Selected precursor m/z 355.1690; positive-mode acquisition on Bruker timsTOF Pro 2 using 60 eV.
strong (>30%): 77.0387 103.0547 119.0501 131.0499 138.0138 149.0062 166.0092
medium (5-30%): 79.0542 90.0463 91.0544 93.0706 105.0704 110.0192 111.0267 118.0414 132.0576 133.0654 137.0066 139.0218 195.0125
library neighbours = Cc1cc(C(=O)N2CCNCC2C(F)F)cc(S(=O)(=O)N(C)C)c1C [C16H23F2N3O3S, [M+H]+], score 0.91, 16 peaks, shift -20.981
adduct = [M+H]+
neutral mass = 354.1613
candidate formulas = C15H20F2N6O2 (+0.4 ppm), C17H26N2O4S (+1.1 ppm), C17H24ClFN4O (-1.5 ppm), C14H25ClF2N4O2 (-4.8 ppm), C16H29Cl2FN2O (-6.7 ppm); 60 CHNOPSFCl formulas within 10 ppm
formula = C17H26N2O4S
smiles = Cc1cc(C(=O)N(C)C2CCCC2O)cc(S(=O)(=O)N(C)C)c1C
name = 3-(dimethylsulfamoyl)-N-[(1R,2R)-2-hydroxycyclopentyl]-N,4,5-trimethylbenzamide
